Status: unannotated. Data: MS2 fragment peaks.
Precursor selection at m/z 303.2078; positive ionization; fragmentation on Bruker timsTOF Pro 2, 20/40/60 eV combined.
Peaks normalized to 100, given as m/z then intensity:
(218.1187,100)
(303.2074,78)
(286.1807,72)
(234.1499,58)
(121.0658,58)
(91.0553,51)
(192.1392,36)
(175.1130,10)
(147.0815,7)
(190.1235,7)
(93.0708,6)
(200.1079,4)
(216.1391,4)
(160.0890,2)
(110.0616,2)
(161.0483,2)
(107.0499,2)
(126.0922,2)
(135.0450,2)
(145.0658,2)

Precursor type [M+H]+; M(neutral) = 303.2078 - 1.0073 = 302.2005 Da.
Formula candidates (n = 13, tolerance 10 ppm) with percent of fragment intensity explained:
C18H26N2O2 +3.6 ppm, 100%
C13H27ClN6 +6.5 ppm, 86%
C11H23FN8O +8.7 ppm, 97%
On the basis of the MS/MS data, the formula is C18H26N2O2 (+3.6 ppm; 7 rings and double bonds).
Main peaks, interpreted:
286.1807 C18H24NO2+, loss of ammonia (H3N)
234.1499 C14H20NO2+, loss of C4H7N
218.1187 C13H16NO2+, loss of C5H11N
121.0658 C8H9O+, loss of C10H18N2O
91.0553 C7H7+, loss of C11H20N2O2; benzyl/tropylium
Fragment-to-structure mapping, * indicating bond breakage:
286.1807 *C1(CC(=O)N2CCCC2Cc2ccccc2OC)CCC1
234.1499 *CC(=O)N1CCCC1Cc1ccccc1OC
218.1187 *C(=O)N1CCCC1Cc1ccccc1OC
121.0658 *Cc1ccccc1OC
Hit: 2-(1-aminocyclobutyl)-1-{2-[(2-methoxyphenyl)methyl]pyrrolidin-1-yl}ethan-1-one, C18H26N2O2, COc1ccccc1CC1CCCN1C(=O)CC1(N)CCC1
